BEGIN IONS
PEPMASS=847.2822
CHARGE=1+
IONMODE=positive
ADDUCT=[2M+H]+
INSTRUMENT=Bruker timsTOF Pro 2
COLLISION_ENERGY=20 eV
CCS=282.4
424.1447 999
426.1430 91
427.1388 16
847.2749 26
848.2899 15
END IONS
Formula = C21H21N5O3S
